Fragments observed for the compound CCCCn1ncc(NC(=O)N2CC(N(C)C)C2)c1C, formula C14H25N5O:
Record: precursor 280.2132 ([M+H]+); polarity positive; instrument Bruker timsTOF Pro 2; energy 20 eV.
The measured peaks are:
large, > 30 %: 180.1138	280.2143
medium, 5–30 %: 84.0813	101.1079	124.0511	127.0874
small, ≤ 5 %: 235.1560
Ion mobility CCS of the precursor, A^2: 177.4
